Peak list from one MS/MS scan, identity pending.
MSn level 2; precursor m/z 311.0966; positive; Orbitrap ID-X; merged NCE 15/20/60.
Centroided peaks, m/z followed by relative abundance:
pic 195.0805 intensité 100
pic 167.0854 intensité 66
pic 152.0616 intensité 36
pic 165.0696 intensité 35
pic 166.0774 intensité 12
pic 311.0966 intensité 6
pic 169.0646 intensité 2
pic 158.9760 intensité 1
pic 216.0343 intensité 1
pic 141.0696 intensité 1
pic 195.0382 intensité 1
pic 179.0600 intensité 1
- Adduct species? [M+H]+
- What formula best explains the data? C16H14N4OS
- SMILES: Cn1nnnc1SC(C(=O)c1ccccc1)c1ccccc1
